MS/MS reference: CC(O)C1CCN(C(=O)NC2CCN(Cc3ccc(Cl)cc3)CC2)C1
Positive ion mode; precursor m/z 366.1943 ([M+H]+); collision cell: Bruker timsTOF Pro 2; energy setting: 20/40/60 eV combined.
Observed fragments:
366.1952	44	C19H29ClN3O2+
251.0954	55	C13H16ClN2O+
208.0894	5	C12H15ClN+
142.0867	3	C7H12NO2+
125.0158	100	C7H6Cl+
116.1077	20	C6H14NO+
98.0972	10	C6H12N+
89.0395	3	C7H5+
